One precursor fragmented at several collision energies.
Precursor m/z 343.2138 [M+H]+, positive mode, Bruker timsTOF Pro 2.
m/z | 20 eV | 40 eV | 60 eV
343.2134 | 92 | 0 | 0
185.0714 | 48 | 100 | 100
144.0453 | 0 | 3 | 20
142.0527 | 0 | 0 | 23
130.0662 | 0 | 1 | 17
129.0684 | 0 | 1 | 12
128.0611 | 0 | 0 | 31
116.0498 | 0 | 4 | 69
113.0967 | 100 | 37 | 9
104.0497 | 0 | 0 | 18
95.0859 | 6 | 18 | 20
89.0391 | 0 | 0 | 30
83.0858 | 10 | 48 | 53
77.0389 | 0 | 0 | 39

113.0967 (C7H13O+) rules the low-energy spectrum, and 185.0714 (C11H9N2O+) rules the high-energy one.
fragments: 185.0714 C11H9N2O+, 142.0527 C9H6N2+, 130.0662 C9H8N+, 116.0498 C8H6N+, 113.0967 C7H13O+, 104.0497 C7H6N+, 95.0859 C7H11+, 89.0391 C7H5+
formula: C19H26N4O2
smiles: CC(C)C1CCOC1C(=O)N1CCC(Nc2ccc(C#N)cn2)CC1
